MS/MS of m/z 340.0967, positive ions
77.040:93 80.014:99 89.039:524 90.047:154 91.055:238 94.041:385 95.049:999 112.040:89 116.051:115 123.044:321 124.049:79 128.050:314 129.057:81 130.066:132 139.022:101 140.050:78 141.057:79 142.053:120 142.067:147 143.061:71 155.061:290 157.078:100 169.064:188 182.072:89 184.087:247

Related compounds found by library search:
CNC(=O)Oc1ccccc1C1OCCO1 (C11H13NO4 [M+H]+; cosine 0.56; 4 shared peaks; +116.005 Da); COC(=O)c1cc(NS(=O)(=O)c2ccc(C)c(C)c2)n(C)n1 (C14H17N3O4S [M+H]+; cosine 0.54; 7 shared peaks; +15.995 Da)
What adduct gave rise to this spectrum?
[M+H]+
Formula:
C14H17N3O5S
Identify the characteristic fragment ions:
91.055 = benzyl/tropylium, 77.040 = phenyl
Structure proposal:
COCc1cccc(S(=O)(=O)Nc2cc(C(=O)OC)nn2C)c1
Which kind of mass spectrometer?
Bruker timsTOF Pro 2
CE:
60 eV
Collision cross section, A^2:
174.1
